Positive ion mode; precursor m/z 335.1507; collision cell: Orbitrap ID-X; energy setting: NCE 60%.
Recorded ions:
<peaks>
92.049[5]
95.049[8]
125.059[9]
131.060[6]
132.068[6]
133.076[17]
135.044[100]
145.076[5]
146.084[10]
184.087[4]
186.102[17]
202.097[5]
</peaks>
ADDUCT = [M+H]+
FORMULA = C19H18N4O2
PRECURSOR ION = C19H19N4O2+
SMILES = c1(-c2nc(CCn3c(C)nc4ccccc43)no2)ccc(OC)cc1
